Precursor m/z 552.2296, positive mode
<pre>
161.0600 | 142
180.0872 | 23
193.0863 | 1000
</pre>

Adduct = [M+NH4]+
Formula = C23H34O14
Groups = alcohol, methoxy, glycoside, benzene ring
Smiles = COc1cc(C=CCOC2OC(CO)C(O)C(O)C2O)cc(OC)c1OC1OC(CO)C(O)C(O)C1O
Name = Isosyringinoside
Instrument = Orbitrap ID-X
Collision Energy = NCE 20
